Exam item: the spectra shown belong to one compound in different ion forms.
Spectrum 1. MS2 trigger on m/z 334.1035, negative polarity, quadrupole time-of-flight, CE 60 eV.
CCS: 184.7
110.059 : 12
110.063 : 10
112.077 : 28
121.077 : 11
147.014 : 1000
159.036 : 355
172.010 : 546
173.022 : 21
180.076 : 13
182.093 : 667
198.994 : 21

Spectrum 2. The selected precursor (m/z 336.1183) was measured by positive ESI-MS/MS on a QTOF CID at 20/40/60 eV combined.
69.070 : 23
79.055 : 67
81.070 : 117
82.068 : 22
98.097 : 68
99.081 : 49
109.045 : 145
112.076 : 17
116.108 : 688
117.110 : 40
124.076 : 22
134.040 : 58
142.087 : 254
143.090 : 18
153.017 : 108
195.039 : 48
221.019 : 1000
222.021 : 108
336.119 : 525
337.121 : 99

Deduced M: 335.1108 from 334.1035 as [M-H]-; 335.1110 from 336.1183 as [M+H]+.
FORMULA	C16H18FN3O2S
FRAGMENTS	from the [M-H]- precursor, 172.010 C9H4N2S-
SMILES	O=C(Nc1ncc(-c2ccccc2F)s1)N1CCC(CO)CC1
NAME	N-[5-(2-fluorophenyl)-1,3-thiazol-2-yl]-4-(hydroxymethyl)piperidine-1-carboxamide
